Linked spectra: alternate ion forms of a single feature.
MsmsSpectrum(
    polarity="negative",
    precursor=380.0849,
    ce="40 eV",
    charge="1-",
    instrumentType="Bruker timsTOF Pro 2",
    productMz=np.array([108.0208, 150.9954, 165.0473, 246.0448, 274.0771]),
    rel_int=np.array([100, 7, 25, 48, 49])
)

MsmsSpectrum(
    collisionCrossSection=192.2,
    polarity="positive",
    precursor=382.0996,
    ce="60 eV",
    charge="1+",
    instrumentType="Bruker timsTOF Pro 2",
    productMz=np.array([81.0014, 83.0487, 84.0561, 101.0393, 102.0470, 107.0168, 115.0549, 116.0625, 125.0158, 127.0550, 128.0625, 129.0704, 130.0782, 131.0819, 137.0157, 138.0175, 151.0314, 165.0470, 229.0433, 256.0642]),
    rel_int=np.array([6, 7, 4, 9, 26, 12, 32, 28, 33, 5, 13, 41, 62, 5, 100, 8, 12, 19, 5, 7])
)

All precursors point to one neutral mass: 381.0922 from 380.0849 as [M-H]-; 381.0923 from 382.0996 as [M+H]+.
1. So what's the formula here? C17H20ClN3O3S
2. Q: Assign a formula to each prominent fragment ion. from the [M+H]+ precursor, 137.0157 C8H6Cl+; 130.0782 C10H10+; 129.0704 C10H9+; 125.0158 C7H6Cl+; 115.0549 C9H7+
3. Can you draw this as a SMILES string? CS(=O)(=O)CCn1ccc(NC(=O)C2(c3cccc(Cl)c3)CCC2)n1
4. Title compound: 1-(3-chlorophenyl)-N-[1-(2-methanesulfonylethyl)-1H-pyrazol-3-yl]cyclobutane-1-carboxamide
